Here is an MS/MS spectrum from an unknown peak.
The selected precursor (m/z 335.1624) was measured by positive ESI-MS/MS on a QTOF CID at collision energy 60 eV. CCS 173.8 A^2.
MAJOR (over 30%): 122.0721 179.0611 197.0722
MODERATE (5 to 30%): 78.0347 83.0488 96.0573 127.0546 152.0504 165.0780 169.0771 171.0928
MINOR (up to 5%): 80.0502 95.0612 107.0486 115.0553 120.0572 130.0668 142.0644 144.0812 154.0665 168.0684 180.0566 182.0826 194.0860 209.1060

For [M+H]+ the neutral molecule weighs 335.1624 - 1.0073 = 334.1551.
Q: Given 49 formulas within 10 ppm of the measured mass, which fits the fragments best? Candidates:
C15H19FN6O2 -0.7 ppm, 88%
C16H23N4O2P -2.2 ppm, 88%
C18H18N6O +2.7 ppm, 99%
C10H22N8O3S +4.7 ppm, 97%
C15H22N6OS -7.4 ppm, 87%
C18H18N6O accounts for the largest share of fragment intensity and is selected (+2.7 ppm, RDBE 13).
My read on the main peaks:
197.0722 C12H9N2O+, loss of C6H10N4
179.0611 C12H7N2+, loss of C6H12N4O
171.0928 C11H11N2+, loss of C7H8N4O
165.0780 C7H9N4O+, loss of C11H10N2
122.0721 C6H8N3+, loss of C12H11N3O
Substructures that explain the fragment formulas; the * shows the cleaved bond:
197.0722 *C(=O)Nc1ccccc1-c1ccncc1
171.0928 *Nc1ccccc1-c1ccncc1
165.0780 *C(=O)NC1CCc2ncnn2C1
122.0721 *C1CCc2ncnn2C1
The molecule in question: 1-[2-(pyridin-4-yl)phenyl]-3-{5H,6H,7H,8H-[1,2,4]triazolo[1,5-a]pyridin-6-yl}urea (C18H18N6O), SMILES O=C(Nc1ccccc1-c1ccncc1)NC1CCc2ncnn2C1.
